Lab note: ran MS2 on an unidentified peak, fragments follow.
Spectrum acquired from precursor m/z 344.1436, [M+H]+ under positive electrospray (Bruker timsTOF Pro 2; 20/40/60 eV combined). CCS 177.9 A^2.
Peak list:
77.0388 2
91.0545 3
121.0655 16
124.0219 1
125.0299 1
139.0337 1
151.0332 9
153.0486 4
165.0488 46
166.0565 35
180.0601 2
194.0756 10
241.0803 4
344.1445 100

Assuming [M+H]+, subtracting the adduct gives 344.1436 - 1.0073 = 343.1363 Da for the neutral.
60 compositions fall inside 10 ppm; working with C18H21N3O2S (+2.6 ppm; RDBE 10).
Working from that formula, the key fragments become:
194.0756 C9H12N3S+, loss of C9H10O2
166.0565 C8H10N2S+, loss of C10H12NO2
165.0488 C8H9N2S+, loss of C10H13NO2
153.0486 C7H9N2S+, loss of C11H13NO2
151.0332 C7H7N2S+, loss of C11H15NO2
121.0655 C8H9O+, loss of C10H13N3OS
Pieces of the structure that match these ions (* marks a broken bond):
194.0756 *N(C)Cc1c(C)nc2sc(C)cn12
166.0565 *Cc1c(C)nc2sc(C)cn12
165.0488 *Cc1c(C)nc2sc(C)cn12
153.0486 *c1c(C)nc2sc(C)cn12
The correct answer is N-({2,6-dimethylimidazo[2,1-b][1,3]thiazol-5-yl}methyl)-2-methoxy-N-methyl-2-phenylacetamide, C18H21N3O2S, SMILES COC(C(=O)N(C)Cc1c(C)nc2sc(C)cn12)c1ccccc1.
